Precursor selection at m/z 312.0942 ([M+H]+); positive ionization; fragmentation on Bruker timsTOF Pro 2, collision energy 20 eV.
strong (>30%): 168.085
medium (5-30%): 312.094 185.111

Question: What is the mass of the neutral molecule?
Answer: 311.0859
Question: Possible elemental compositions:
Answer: C11H13N5O6 (+1.1 ppm), C14H18ClN3OS (+3.3 ppm), C15H13N5OS (+9.1 ppm), C7H14F5N5OS (+9.6 ppm); 55 CHNOPSFCl formulas within 10 ppm
Question: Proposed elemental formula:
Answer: C14H18ClN3OS
Question: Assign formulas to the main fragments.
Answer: 185.111 C9H17N2S+, 168.085 C9H14NS+
Question: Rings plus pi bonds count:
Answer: 7
Question: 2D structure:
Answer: CC(NC(=O)c1cc(Cl)c[nH]1)c1nc(C(C)(C)C)cs1
Question: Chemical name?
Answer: N-[1-(4-tert-butyl-1,3-thiazol-2-yl)ethyl]-4-chloro-1H-pyrrole-2-carboxamide
